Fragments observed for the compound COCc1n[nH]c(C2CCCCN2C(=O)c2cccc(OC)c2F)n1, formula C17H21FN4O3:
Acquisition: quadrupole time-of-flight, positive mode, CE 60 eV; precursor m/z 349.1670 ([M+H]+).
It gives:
74.0170 33
75.0241 44
77.0401 257
82.0225 29
84.0818 22
95.0302 422
97.0455 57
110.0171 418
125.0406 511
135.0924 20
153.0354 999
164.1063 21
Ion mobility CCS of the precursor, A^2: 183.1
